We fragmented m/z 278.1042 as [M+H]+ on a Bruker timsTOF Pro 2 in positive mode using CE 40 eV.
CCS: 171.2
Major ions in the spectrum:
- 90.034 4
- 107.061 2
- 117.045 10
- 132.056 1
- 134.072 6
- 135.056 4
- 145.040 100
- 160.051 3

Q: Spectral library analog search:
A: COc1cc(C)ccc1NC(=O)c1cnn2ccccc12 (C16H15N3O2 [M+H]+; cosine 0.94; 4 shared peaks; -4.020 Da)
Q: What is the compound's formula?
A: C15H11N5O
Q: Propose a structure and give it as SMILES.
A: N(C(=O)c1cnn2ccccc12)c1ccc2c[nH]nc2c1
